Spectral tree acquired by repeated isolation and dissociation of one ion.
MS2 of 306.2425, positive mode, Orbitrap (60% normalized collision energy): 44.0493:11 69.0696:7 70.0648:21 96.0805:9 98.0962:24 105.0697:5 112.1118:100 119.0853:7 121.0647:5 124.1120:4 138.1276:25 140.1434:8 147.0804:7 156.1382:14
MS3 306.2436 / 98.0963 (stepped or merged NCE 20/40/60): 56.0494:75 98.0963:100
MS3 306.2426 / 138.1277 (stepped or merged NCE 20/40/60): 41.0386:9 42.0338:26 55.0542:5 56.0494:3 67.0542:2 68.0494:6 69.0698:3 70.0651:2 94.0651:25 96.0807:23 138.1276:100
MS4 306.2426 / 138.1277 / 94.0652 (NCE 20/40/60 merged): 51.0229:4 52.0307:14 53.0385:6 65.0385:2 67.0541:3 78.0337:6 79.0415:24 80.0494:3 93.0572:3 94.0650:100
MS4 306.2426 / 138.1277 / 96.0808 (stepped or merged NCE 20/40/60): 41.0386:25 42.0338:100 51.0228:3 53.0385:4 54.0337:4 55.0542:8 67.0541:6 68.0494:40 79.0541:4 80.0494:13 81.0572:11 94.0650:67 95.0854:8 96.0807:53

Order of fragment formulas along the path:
C19H32NO2+, minus C13H20O2 gives C6H12N+
C19H32NO2+, minus C10H16O2 gives C9H16N+, minus C3H8 gives C6H8N+
C19H32NO2+, minus C10H16O2 gives C9H16N+, minus C3H6 gives C6H10N+
adduct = [M+H]+
formula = C19H31NO2
smiles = Cc1ccc(C(C)C)c(OCC(O)CN2CCC(C)CC2)c1
